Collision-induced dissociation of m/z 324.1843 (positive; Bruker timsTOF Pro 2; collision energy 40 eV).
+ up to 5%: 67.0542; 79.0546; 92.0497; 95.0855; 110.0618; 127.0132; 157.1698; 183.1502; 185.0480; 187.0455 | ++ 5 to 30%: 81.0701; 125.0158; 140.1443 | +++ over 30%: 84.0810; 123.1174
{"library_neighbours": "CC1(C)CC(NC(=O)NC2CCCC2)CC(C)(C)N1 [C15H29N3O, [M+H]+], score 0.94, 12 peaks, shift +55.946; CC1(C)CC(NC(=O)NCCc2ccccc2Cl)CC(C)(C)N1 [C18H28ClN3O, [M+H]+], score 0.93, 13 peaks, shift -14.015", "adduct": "[M+H]+", "neutral_mass": "323.1764", "formula": "C17H26ClN3O", "diagnostic_ions": "125.0158 = chlorobenzyl; 84.0810 = tetrahydropyridinium (piperidine type)", "groups": "secondary amine, urea, benzene ring, piperidine, aryl chloride", "smiles": "CC1(C)CC(NC(=O)NCc2ccccc2Cl)CC(C)(C)N1"}
